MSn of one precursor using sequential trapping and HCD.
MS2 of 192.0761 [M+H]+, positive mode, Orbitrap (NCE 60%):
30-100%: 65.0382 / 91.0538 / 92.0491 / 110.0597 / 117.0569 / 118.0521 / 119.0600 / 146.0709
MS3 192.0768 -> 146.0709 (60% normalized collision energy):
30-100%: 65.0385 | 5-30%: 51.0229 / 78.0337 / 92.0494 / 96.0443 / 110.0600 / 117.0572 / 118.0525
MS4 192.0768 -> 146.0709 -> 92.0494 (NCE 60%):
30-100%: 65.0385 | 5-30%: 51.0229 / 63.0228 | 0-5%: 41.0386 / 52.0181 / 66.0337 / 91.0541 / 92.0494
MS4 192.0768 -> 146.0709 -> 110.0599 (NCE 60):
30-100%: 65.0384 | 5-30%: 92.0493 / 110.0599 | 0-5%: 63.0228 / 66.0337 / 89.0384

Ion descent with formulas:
C9H10N3O2+ -(CH2O2)-> C8H8N3+ -(C2H2N2)-> C6H6N+
Formula: C9H9N3O2
Smiles: Cc1nn(CC(=O)O)c2ncccc12
